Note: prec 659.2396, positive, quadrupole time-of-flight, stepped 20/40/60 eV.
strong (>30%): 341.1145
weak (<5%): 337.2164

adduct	[2M+Na]+
formula	C16H19ClN4O
precursor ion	C32H38Cl2N8NaO2+
